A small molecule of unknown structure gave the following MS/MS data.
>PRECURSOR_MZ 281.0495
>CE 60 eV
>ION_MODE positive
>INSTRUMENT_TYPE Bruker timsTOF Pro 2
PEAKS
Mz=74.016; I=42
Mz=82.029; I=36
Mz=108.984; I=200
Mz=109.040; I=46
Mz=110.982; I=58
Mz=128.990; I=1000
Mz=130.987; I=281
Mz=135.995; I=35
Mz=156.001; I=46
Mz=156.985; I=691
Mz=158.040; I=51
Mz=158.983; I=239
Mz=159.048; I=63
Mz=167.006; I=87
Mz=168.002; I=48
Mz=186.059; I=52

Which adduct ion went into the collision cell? [M+H]+
What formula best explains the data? C13H10ClFN2O2
Resolved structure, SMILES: COc1ccc(NC(=O)c2cc(Cl)ccc2F)cn1
Exam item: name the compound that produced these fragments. 5-chloro-2-fluoro-N-(6-methoxypyridin-3-yl)benzamide
